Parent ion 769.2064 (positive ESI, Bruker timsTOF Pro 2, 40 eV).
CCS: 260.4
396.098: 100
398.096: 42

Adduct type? [2M+Na]+. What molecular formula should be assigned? C20H20ClNO4. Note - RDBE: 11.
